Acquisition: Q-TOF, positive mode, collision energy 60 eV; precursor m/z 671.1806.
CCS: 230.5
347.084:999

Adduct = [2M+Na]+
Formula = C15H17FN2O3S
Rdbe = 8
